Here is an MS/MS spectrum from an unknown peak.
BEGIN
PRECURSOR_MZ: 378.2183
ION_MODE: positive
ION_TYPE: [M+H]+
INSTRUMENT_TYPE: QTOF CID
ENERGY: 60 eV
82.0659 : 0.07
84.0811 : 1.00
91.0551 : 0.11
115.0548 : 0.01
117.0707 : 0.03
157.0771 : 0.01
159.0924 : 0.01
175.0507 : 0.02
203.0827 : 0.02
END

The [M+H]+ assignment implies a neutral mass of 378.2183 - 1.0073 = 377.2110 Da.
43 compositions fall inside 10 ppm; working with C23H27N3O2 (+1.8 ppm; RDBE 12).
The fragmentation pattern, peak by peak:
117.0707 C9H9+, loss of C14H19N3O2
91.0551 C7H7+, loss of C16H21N3O2; benzyl/tropylium
84.0811 C5H10N+, loss of C18H18N2O2
82.0659 C5H8N+, loss of C18H20N2O2
Annotated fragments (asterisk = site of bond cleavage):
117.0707 *C(*)CCc1ccccc1
91.0551 *Cc1ccccc1
Assigned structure CCn1c(CN2CCCC2CCc2ccccc2)nc2cc(C(=O)O)ccc21; molecular formula C23H27N3O2.
